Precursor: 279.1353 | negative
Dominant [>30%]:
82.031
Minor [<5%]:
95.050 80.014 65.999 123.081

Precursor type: [M-H]-
Formulas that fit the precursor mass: C14H20N2O4 (+1.0 ppm), C15H16N6 (-3.8 ppm), C12H25O5P (-4.9 ppm); 18 CHNOPSFCl formulas within 10 ppm
What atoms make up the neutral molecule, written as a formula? C14H20N2O4
Main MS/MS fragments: 95.050 C6H7O-, 82.031 C4H4NO-, 80.014 C4H2NO-
Structure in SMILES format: Cc1conc1CNC(=O)CC1CCC(C(=O)O)CC1
Common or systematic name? 4-({[(4-methyl-1,2-oxazol-3-yl)methyl]carbamoyl}methyl)cyclohexane-1-carboxylic acid
Which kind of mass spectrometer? Bruker timsTOF Pro 2
Collision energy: 60 eV
Collision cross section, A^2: 165.8
